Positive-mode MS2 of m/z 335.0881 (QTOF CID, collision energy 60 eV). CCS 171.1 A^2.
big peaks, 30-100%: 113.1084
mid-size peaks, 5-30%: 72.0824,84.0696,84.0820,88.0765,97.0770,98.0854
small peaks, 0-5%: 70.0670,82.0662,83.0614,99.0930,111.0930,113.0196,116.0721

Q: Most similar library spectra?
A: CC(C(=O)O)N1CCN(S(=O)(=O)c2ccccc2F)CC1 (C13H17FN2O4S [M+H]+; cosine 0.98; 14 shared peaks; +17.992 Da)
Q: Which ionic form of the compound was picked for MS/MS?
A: [M+H]+
Q: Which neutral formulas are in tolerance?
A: C14H20FO4PS (+1.3 ppm), C13H16F2N2O4S (+2.8 ppm), C14H9F3N6O (+5.5 ppm); 100 CHNOPSFCl formulas within 10 ppm
Q: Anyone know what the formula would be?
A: C13H16F2N2O4S
Q: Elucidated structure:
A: CC(C(=O)O)N1CCN(S(=O)(=O)c2c(F)cccc2F)CC1
